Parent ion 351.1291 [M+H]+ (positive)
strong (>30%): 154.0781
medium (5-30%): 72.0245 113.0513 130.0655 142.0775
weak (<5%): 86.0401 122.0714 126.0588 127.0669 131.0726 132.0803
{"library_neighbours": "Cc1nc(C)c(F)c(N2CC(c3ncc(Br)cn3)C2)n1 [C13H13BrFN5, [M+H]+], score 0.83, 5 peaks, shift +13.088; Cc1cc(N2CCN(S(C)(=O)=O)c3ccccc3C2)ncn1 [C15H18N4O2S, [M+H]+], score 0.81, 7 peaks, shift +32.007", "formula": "C16H19FN4O2S", "precursor_ion": "C16H20FN4O2S+", "fragments": "154.0781 C7H9FN3+; 130.0655 C9H8N+; 113.0513 C5H6FN2+", "name": "4-(5-fluoro-2,6-dimethylpyrimidin-4-yl)-1-methanesulfonyl-2,3,4,5-tetrahydro-1H-1,4-benzodiazepine", "smiles": "Cc1nc(C)c(F)c(N2CCN(S(C)(=O)=O)c3ccccc3C2)n1", "instrument": "Bruker timsTOF Pro 2", "collision_energy": "60 eV", "ccs": "169.6"}
